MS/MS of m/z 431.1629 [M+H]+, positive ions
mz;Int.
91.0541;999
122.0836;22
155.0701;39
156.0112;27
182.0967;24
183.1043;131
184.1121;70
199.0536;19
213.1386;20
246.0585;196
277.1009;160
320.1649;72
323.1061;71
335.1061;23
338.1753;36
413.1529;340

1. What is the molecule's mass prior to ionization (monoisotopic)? 430.1562
2. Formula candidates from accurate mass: C16H27N6O4PS (+1.0 ppm), C22H26N2O5S (-1.4 ppm), C18H22N8O3S (+4.8 ppm); 102 CHNOPSFCl formulas within 5 ppm
3. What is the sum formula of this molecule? C22H26N2O5S
4. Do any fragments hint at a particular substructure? 91.0541 = benzyl/tropylium
5. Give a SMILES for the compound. c1(S(=O)(=O)N(C)Cc2ccccc2)ccc(NC(=O)C2CCCCC2C(=O)O)cc1
6. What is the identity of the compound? 2-[(4-{[benzyl(methyl)amino]sulfonyl}anilino)carbonyl]cyclohexanecarboxylic acid
7. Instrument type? Orbitrap ID-X
8. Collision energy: NCE 20%
